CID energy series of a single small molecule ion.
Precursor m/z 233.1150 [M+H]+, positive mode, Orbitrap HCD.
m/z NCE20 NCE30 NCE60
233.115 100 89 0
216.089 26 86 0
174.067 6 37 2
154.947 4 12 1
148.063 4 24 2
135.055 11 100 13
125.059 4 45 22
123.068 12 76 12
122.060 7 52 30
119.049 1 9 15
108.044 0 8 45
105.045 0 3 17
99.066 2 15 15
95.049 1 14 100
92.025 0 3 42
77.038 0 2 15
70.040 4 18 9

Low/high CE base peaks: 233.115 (C10H13N6O+) / 95.049 (C6H7O+).
{"formula": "C10H12N6O", "smiles": "COc1ccc(N=Nc2c(N)n[nH]c2N)cc1"}
